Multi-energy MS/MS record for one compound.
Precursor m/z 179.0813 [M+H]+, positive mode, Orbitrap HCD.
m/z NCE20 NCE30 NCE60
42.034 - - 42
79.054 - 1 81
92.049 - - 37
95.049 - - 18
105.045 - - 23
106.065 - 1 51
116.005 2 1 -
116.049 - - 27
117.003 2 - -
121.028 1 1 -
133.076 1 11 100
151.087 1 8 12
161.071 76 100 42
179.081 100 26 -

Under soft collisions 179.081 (C9H11N2O2+) leads; under hard collisions 133.076 (C8H9N2+) leads.
Question: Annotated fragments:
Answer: 161.071 C9H9N2O+; 151.087 C8H11N2O+; 133.076 C8H9N2+; 116.049 C8H6N+; 106.065 C7H8N+; 105.045 C6H5N2+; 92.049 C6H6N+
Question: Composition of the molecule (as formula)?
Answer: C9H10N2O2
Question: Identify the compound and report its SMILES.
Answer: Nc1ncc2c(c1C(=O)O)CCC2
